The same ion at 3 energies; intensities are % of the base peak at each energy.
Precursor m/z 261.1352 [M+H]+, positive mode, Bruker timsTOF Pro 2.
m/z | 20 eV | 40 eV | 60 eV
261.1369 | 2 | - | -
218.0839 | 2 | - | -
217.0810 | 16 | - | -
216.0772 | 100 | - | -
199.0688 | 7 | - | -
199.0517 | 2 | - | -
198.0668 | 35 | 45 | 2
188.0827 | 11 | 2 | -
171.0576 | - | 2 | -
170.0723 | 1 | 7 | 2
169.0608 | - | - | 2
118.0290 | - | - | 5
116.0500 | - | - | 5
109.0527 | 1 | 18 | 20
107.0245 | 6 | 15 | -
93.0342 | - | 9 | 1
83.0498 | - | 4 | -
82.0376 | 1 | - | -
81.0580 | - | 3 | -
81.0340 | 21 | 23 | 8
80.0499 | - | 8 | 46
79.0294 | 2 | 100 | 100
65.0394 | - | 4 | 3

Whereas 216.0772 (C11H10N3O2+) is the most intense fragment under gentle conditions, 79.0294 (C4H3N2+) prevails under harsh ones.
1. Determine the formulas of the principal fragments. 216.0772 C11H10N3O2+, 198.0668 C11H8N3O+, 188.0827 C10H10N3O+, 107.0245 C5H3N2O+, 81.0340 C5H5O+, 80.0499 C5H6N+, 79.0294 C4H3N2+
2. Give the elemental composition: C13H16N4O2
3. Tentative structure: CN(C)C(CNC(=O)c1cnccn1)c1ccco1
